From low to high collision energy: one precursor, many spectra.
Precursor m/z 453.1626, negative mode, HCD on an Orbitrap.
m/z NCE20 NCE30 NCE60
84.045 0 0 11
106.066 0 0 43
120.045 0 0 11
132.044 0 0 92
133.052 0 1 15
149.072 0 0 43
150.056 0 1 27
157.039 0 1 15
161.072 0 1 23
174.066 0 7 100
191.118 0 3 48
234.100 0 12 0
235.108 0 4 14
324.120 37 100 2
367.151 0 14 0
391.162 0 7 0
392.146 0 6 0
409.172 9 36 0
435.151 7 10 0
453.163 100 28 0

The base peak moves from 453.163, C20H21N8O5-, at the lowest energy to 174.066, C7H6N6-, at the highest.
Which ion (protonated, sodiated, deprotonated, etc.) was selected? [M-H]-. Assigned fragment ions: 435.151 C20H19N8O4-; 409.172 C19H21N8O3-; 235.108 C12H15N2O3-; 191.118 C11H15N2O-; 174.066 C7H6N6-; 161.072 C9H9N2O-; 157.039 C7H3N5-; 150.056 C8H8NO2-. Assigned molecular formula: C20H22N8O5. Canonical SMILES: CN(Cc1cnc2nc(N)nc(N)c2n1)c1ccc(C(=O)NC(CCC(=O)O)C(=O)O)cc1. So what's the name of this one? methotrexate.
